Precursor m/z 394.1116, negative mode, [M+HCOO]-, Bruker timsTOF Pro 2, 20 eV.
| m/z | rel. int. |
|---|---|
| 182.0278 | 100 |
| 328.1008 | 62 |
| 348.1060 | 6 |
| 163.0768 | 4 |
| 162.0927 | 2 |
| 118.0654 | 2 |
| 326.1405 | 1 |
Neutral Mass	349.1148
Candidate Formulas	C18H20FNO3S (-4.0 ppm), C11H22F2NO7P (+9.2 ppm), C13H16ClN9O (-9.3 ppm); 84 CHNOPSFCl formulas within 10 ppm
Formula	C18H20FNO3S
Fragments	348.1060 C18H19FNO3S-; 328.1008 C18H18NO3S-; 182.0278 C8H8NO2S-
Groups	amide; sulfone; benzene ring; aryl fluoride
Smiles	Cc1cccc(CCC(=O)NCCS(=O)(=O)c2ccccc2F)c1
